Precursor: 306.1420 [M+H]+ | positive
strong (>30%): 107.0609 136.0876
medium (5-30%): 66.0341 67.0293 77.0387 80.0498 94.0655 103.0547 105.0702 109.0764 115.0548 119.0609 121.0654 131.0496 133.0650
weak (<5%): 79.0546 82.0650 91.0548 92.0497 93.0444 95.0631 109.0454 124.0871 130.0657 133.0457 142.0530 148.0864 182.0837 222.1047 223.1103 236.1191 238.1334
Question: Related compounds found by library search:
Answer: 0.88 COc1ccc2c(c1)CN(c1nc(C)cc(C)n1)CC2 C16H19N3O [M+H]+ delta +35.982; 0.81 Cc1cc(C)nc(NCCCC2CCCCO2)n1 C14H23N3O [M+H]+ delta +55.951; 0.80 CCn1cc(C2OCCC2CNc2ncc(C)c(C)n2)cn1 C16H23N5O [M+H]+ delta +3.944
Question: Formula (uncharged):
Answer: C16H17F2N3O
Question: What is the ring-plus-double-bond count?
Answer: 9
Question: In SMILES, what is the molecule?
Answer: Cc1cc(C)nc(N2CCc3ccc(OC(F)F)cc3C2)n1
Question: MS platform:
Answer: Bruker timsTOF Pro 2
Question: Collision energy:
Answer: 60 eV
Question: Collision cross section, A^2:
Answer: 172.8
